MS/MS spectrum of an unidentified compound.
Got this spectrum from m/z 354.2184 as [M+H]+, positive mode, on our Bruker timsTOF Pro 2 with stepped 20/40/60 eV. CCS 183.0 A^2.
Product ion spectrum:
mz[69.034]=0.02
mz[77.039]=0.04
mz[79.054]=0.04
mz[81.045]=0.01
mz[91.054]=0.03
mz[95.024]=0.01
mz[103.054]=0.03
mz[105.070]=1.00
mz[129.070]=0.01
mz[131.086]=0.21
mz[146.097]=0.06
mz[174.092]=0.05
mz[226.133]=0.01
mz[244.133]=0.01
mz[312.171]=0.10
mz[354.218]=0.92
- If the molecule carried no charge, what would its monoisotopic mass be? 353.2103
- Which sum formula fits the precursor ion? C21H28N3O2+
- Write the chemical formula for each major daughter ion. 312.171 C18H22N3O2+, 131.086 C10H11+, 105.070 C8H9+
- What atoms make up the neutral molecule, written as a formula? C21H27N3O2
- Functional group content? amide, benzene ring, pyrazole
- Translate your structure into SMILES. CC(C)n1cc(C2OCCC2C(=O)N2CCCc3ccccc3C2)cn1
